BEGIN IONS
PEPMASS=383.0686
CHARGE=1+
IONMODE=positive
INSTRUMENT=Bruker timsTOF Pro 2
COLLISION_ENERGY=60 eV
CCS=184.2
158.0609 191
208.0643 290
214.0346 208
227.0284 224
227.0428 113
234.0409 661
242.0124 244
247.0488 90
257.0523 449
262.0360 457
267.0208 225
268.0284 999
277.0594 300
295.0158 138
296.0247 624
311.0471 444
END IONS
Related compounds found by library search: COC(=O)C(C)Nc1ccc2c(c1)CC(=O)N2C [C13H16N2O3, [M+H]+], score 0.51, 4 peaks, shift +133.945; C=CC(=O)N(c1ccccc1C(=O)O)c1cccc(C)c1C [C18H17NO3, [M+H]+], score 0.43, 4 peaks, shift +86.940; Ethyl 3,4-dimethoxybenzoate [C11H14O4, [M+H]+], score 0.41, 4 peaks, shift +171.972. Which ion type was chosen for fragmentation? [M+H]+. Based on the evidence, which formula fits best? C17H13F3N2O3S. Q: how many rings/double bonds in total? 11. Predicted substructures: carboxylic acid; methoxy; nitrile; thioether; benzene ring; pyridine; trifluoromethyl. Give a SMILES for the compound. COc1ccc(-c2cc(C(F)(F)F)c(C#N)c(SCCC(=O)O)n2)cc1. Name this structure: 3-{[3-cyano-6-(4-methoxyphenyl)-4-(trifluoromethyl)pyridin-2-yl]sulfanyl}propanoic acid.
